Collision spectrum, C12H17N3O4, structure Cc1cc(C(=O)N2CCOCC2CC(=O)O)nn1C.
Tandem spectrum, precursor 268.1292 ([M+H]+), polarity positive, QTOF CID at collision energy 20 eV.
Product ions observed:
86.060 3 C4H8NO+
123.056 100 C6H7N2O+
141.067 9
166.098 8 C8H12N3O+
208.109 44 C10H14N3O2+
250.119 10 C12H16N3O3+
268.130 17 C12H18N3O4+
Ion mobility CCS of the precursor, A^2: 157.6
